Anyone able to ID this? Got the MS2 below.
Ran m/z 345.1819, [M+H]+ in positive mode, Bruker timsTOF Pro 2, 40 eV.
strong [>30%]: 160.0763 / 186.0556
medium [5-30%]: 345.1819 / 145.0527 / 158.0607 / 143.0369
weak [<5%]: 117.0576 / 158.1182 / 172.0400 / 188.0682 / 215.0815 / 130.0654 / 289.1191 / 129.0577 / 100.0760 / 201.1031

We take [M+H]+, so the intact neutral weighs 345.1819 - 1.0073 = 344.1746 Da.
10 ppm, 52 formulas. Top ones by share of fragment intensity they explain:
C10H26FN6O4P +2.6 ppm, 88%
C19H24N2O4 +3.0 ppm, 98%
C9H22F2N8O4 +4.1 ppm, 83%
C17H21FN6O -4.3 ppm, 77%
C19H24N2O4 explains the most fragment signal, so it is taken as the formula (+3.0 ppm, 9 rings plus double bonds).
Reading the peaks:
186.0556 C11H8NO2+, loss of C8H17NO2
160.0763 C10H10NO+, loss of C9H15NO3
158.0607 C10H8NO+, loss of C9H17NO3
145.0527 C9H7NO+, loss of C10H18NO3
143.0369 C9H5NO+, loss of C10H20NO3
117.0576 C8H7N+, loss of C11H18NO4
Result: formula C19H24N2O4, SMILES COCC1CN(C(=O)c2c(OC)cnc3ccccc23)CC(C)(C)O1
